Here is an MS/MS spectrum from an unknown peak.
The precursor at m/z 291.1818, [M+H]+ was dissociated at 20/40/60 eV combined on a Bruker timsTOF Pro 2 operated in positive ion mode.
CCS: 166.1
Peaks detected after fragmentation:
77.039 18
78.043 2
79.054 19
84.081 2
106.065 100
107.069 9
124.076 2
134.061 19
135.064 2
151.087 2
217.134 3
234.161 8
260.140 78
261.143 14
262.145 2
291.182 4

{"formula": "C15H22N4O2", "smiles": "CNC(=O)NC1CCN(C(=O)c2ncc(C)cc2C)CC1"}
